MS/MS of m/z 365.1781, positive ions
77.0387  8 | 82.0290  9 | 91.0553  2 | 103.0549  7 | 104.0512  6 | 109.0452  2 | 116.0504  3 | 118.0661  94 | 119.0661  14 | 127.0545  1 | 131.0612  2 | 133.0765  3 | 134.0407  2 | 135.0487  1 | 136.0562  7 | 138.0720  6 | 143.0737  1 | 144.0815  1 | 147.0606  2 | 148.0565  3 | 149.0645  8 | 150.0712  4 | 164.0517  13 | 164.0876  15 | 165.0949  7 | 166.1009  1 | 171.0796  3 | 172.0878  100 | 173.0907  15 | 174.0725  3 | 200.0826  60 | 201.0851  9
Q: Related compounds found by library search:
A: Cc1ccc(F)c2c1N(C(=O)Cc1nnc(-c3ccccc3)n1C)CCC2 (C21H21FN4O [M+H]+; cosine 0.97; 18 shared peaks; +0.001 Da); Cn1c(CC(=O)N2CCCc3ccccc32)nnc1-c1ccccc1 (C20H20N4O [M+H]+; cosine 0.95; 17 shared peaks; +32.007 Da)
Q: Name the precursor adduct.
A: [M+H]+
Q: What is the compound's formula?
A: C21H21FN4O
Q: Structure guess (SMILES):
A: Cc1cc(F)cc2c1N(C(=O)Cc1nnc(-c3ccccc3)n1C)CCC2
Q: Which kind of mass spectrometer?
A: Bruker timsTOF Pro 2
Q: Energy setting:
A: 60 eV
Q: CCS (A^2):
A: 191.0
